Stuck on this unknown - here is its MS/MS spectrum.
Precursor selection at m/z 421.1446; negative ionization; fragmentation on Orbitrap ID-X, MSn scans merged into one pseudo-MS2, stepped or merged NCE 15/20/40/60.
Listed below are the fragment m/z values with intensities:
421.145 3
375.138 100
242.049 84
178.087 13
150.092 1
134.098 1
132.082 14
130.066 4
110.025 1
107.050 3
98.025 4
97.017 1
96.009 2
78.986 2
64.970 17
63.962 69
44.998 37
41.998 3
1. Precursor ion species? [M+HCOO]-
2. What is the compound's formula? C19H24N2O4S
3. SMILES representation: O=C(NCC(=O)N1CCCc2ccccc21)C1CC12CCS(=O)(=O)CC2
